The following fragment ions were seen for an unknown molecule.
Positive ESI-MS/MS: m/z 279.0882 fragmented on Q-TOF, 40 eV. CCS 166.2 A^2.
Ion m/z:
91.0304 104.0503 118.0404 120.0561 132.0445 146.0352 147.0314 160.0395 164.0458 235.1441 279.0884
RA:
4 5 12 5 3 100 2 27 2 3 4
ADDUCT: [M+H-NH3]+
NEUTRAL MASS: 295.1069
PRECURSOR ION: C15H11N4O2+
FRAGMENTS: 160.0395 C9H6NO2+; 146.0352 C7H4N3O+; 118.0404 C6H4N3+
FORMULA: C15H13N5O2
RDBE: 12
GROUPS: amide, benzene ring, imidazole, pyrimidine
SMILES: c12ncccn1cc(C(=O)Nc1cccc(C)c1C(N)=O)n2
